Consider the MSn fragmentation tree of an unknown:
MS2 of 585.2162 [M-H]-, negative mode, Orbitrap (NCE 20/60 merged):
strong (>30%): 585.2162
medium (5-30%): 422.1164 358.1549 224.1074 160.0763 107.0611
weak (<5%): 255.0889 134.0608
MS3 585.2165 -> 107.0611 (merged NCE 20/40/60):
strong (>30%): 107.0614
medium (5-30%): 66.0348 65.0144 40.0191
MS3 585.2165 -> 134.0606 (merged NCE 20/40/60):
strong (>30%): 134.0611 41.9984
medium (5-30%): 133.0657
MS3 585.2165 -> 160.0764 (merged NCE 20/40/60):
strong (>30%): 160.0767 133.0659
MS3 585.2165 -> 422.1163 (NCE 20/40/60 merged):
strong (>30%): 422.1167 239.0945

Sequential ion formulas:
C32H33N4O5S- -(C26H26N2O5S)-> C6H7N2-
C32H33N4O5S- -(C24H25N3O4S)-> C8H8NO-
C32H33N4O5S- -(C22H23N3O4S)-> C10H10NO-
formula	C32H34N4O5S
name	Orexin 2 Receptor Agonist
smiles	COc1ccc(-c2cccc(C(=O)N(C)C)c2)cc1S(=O)(=O)Nc1cccc(NCCNC(=O)c2cccc(C)c2)c1
